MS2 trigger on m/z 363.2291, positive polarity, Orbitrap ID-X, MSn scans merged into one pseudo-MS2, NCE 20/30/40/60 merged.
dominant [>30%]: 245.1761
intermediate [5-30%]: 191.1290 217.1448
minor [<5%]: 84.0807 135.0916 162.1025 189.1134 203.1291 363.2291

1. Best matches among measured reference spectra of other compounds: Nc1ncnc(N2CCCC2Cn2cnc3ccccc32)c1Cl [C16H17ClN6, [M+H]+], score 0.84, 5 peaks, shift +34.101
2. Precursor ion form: [M+H]+
3. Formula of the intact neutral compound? C21H26N6
4. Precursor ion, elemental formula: C21H27N6+
5. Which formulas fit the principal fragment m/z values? 245.1761 C14H21N4+; 217.1448 C12H17N4+; 191.1290 C10H15N4+
6. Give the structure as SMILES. c1ccc2c(c1)ncn2CC1CCCN1c1cc(N2CCCCC2)ncn1
